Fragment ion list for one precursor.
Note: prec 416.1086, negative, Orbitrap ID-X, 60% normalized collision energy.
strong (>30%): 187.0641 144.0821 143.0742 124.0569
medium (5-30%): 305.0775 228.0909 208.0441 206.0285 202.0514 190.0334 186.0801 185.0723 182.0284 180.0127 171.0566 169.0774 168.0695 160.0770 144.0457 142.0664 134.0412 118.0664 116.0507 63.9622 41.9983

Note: [M-H]- assumed; M = 416.1086 + 1.0073 = 417.1159 Da.
Accurate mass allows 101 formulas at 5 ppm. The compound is C20H20FN3O4S (+0.1 ppm, 12 rings plus double bonds).
With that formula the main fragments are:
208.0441 C10H10NO2S-, loss of C10H9FN2O2
206.0285 C10H8NO2S-, loss of C10H11FN2O2
144.0821 C10H10N-, loss of C10H9FN2O4S
143.0742 C10H9N-, loss of C10H10FN2O4S
124.0569 C7H7FN-, loss of C13H12N2O4S
63.9622 O2S-, loss of C20H19FN3O2
41.9983 CNO-, loss of C19H19FN2O3S; cyanate
Substructures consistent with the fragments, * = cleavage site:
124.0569 *Nc1ccc(F)cc1C
Pretty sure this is N-(4-{3-[(4-FLUORO-2-METHYLPHENYL)SULFAMOYL]-4-METHYLPHENYL}-3-METHYL-1,2-OXAZOL-5-YL)ACETAMIDE, C20H20FN3O4S, SMILES CC(=O)Nc1onc(C)c1-c1ccc(C)c(S(=O)(=O)Nc2ccc(F)cc2C)c1.
